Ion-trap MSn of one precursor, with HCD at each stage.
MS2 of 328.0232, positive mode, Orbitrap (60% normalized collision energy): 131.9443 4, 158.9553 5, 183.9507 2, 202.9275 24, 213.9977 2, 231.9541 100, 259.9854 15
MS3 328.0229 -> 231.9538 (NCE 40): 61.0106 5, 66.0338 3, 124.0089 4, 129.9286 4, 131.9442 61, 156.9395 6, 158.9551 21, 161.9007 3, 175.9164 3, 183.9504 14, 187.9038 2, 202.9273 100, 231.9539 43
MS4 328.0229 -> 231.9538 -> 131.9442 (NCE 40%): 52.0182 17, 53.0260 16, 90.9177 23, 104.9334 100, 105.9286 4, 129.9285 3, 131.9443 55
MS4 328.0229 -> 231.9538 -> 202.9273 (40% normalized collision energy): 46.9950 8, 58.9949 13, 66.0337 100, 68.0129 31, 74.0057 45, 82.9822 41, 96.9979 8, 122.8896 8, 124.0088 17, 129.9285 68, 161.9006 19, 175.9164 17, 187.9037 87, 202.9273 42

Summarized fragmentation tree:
C11H15BrN5S+ -(C5H8N2)-> C6H7BrN3S+ -(CH3N)-> C5H4BrN2S+
adduct: [M+H]+
formula: C11H14BrN5S
name: 5-bromo-N-[3-(1H-imidazol-1-yl)propyl]-2-(methylsulfanyl)pyrimidin-4-amine
smiles: CSc1ncc(Br)c(NCCCn2ccnc2)n1
